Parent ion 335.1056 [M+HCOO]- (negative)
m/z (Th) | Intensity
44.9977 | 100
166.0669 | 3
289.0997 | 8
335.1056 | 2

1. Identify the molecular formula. C15H15FN2O3
2. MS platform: Orbitrap ID-X
3. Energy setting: NCE 15%
